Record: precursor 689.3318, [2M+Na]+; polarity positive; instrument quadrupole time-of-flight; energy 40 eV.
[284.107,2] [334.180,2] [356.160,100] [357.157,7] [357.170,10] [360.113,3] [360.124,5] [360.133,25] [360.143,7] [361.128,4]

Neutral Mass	333.1702
Formula	C18H19N7
Fragments	356.160 C18H19N7Na+
